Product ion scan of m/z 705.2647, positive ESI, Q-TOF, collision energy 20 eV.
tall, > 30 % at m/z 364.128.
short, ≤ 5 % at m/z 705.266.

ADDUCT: [2M+Na]+
FORMULA: C18H19N3O4
FRAGMENTS: 364.128 C18H19N3NaO4+
